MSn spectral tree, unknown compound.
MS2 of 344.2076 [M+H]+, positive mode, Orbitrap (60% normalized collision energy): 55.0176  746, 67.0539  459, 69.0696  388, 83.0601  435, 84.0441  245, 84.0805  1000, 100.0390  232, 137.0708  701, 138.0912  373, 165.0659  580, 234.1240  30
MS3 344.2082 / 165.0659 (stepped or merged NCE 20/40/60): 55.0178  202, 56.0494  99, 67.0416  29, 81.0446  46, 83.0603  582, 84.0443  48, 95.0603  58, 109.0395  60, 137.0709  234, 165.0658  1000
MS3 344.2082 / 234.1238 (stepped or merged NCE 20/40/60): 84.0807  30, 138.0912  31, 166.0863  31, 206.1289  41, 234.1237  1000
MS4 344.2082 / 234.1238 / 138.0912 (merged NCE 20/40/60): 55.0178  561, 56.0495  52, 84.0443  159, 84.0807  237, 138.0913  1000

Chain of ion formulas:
C18H26N5O2+, minus C10H17N3 gives C8H9N2O2+
C18H26N5O2+, minus C6H10N2 gives C12H16N3O2+, minus C4H4N2O gives C8H12NO+
{"formula": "C18H25N5O2", "smiles": "O=C(CCc1nc(C2CCCC2)no1)N1CCC(n2cccn2)CC1"}
